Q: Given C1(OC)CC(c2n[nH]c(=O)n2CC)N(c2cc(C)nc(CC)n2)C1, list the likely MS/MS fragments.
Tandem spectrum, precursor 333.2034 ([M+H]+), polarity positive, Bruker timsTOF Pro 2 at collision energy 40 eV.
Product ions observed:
Small peaks [below 5%] | 121.0767 [C7H9N2+] 178.0978 [C9H12N3O+]
Mid-size peaks [5-30%] | 122.0842 [C7H10N2+] 136.0511 [C6H6N3O+] 138.1031 [C7H12N3+] 150.1034 [C8H12N3+] 151.1104 164.0826 [C8H10N3O+] 188.1188 [C11H14N3+] 220.1450 [C12H18N3O+]
Big peaks [above 30% of base peak] | 162.1033 [C9H12N3+] 179.1060 194.1297 [C10H16N3O+] 305.1734 [C14H21N6O2+] 333.2046 [C16H25N6O2+]
CCS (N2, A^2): 179.4
